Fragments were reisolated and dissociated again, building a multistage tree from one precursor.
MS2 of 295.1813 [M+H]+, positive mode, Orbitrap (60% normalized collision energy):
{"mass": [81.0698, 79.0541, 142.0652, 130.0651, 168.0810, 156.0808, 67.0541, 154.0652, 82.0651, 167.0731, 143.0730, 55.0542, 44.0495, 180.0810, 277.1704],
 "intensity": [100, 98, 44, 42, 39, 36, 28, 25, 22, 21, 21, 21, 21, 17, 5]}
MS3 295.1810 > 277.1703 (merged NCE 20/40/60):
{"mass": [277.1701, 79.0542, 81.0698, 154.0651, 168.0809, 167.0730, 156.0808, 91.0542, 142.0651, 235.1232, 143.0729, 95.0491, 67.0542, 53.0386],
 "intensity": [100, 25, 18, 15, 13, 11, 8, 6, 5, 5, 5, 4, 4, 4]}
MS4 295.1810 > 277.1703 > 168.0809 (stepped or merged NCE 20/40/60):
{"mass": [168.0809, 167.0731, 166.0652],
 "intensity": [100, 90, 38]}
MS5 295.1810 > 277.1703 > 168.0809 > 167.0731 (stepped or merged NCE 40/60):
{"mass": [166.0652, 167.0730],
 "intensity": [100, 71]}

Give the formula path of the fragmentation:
C19H23N2O+ -(H2O)-> C19H21N2+ -(C7H11N)-> C12H10N+ -(H)-> C12H9N+
1. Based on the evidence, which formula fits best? C19H22N2O
2. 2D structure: C(=C)C1CN2CCC1CC2C(O)c1ccnc2ccccc12
